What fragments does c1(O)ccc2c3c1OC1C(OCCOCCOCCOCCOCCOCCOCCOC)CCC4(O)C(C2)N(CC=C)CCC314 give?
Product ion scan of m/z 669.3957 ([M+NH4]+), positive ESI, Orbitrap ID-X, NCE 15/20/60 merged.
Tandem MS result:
strong (>30%): 294.1493 [C19H20NO2+] 253.1098 [C16H15NO2+] 212.0707 [C13H10NO2+] 211.0756 [C14H11O2+]
medium (5-30%): 652.3708 [C34H54NO11+] 268.1335 [C17H18NO2+] 252.1020 [C16H14NO2+] 183.0807 [C13H11O+] 165.0699 161.0597 [C10H9O2+] 70.0650 [C4H8N+] 59.0491 [C3H7O+]
